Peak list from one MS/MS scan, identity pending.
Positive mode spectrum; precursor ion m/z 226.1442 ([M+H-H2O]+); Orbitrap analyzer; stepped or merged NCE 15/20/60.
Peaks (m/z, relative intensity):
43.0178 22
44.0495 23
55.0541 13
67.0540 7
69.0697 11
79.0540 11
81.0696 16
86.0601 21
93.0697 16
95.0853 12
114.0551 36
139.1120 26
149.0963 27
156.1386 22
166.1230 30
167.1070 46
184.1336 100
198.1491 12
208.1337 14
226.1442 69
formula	C12H21NO4
groups	carboxylic acid; amide; ketone
smiles	CC(=O)NC(C)C(=O)CCCCC(C)C(=O)O
